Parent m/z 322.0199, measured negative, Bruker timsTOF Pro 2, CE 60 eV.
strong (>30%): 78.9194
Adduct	[M-H]-
Neutral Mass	323.0269
Precursor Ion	C13H13BrN3O2-
Fragments	78.9194 Br-
Diagnostic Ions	78.9194 = bromide
Formula	C13H14BrN3O2
Rdbe	8
Groups	amide, furan, pyrazole, aryl bromide
Smiles	CN(Cc1ccc(Br)o1)C(=O)c1cc(C2CC2)[nH]n1
